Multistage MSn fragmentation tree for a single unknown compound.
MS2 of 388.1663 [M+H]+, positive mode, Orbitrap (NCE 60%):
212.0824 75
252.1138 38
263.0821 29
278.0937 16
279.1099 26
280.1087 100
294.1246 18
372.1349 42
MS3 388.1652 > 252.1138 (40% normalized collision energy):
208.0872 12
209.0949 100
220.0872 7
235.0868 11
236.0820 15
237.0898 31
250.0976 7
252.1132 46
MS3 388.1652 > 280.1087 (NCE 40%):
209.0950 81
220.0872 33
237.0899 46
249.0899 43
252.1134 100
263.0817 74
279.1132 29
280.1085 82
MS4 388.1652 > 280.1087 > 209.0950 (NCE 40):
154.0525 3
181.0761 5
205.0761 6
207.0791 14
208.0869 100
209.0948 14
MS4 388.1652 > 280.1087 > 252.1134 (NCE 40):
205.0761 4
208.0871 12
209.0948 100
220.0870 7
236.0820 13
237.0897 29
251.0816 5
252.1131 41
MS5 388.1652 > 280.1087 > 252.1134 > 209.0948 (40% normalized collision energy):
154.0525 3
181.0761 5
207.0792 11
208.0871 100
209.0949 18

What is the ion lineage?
C23H22N3O3+ -(C8H8O2)-> C15H14N3O+
C23H22N3O3+ -(C7H8O)-> C16H14N3O2+ -(CO)-> C15H14N3O+
- What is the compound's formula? C23H21N3O3
- Assigned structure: COc1cc2ncnc(Nc3ccc(Oc4ccccc4)cc3C)c2cc1OC
- Name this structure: APS-2-79
